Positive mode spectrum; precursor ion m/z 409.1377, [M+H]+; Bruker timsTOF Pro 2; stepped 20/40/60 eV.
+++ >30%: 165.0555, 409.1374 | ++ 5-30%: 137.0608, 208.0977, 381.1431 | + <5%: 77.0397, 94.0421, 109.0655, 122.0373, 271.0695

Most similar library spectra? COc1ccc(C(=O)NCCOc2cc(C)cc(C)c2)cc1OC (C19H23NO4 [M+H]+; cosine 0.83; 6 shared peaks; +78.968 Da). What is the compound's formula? C20H19F3N2O4. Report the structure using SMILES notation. COc1ccc(C(=O)N2CCNC(=O)C2c2ccc(C(F)(F)F)cc2)cc1OC.
